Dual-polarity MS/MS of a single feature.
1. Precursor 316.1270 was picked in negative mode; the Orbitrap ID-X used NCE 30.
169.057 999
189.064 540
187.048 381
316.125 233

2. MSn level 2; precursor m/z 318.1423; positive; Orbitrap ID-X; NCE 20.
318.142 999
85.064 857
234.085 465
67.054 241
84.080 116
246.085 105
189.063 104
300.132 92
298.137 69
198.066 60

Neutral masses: 317.1343 from 316.1270 as [M-H]-, 317.1350 from 318.1423 as [M+H]+.
Q: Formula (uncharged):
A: C14H18F3N3O2
Q: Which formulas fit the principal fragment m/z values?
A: from the [M+H]+ precursor, 246.085 C10H11F3N3O+; 234.085 C9H11F3N3O+; 85.064 C5H9O+; 84.080 C5H10N+; 67.054 C5H7+
Q: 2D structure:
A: C(F)(F)(F)c1cc(C2CC2)n(CC(=O)NCC2CCCO2)n1
